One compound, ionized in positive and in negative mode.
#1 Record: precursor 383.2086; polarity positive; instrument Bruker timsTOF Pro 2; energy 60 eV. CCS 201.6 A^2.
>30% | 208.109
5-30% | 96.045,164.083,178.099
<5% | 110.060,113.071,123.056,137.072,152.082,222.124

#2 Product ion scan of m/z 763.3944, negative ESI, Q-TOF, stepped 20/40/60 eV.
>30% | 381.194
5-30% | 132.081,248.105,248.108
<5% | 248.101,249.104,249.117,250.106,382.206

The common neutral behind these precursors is 382.2013 from 383.2086 as [M+H]+, 382.2008 from 763.3944 as [2M-H]-.
What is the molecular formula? C21H26N4O3. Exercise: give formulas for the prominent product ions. from the [M+H]+ precursor, 222.124 C11H16N3O2+, 208.109 C10H14N3O2+, 178.099 C9H12N3O+, 164.083 C8H10N3O+, 96.045 C5H6NO+. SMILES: N1(C(=O)CCc2c(C)nc(N3CCOCC3)[nH]c2=O)c2ccccc2CC1C. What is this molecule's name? 6-methyl-5-[3-(2-methyl-2,3-dihydro-1H-indol-1-yl)-3-oxopropyl]-2-(morpholin-4-yl)-3,4-dihydropyrimidin-4-one.
